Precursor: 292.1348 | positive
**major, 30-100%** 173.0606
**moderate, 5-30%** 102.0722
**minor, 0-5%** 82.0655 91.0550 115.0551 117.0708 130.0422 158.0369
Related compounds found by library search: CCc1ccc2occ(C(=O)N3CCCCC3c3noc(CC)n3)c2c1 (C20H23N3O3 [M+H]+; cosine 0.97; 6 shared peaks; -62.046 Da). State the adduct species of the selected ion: [M+H]+. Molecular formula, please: C16H18FNO3. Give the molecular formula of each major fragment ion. 130.0422 C6H7FO2+, 115.0551 C6H8FO+, 102.0722 C5H9FN+. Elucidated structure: CCc1ccc2occ(C(=O)N3CC(F)CC3CO)c2c1. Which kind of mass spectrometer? Bruker timsTOF Pro 2. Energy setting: 40 eV. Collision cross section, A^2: 167.8.
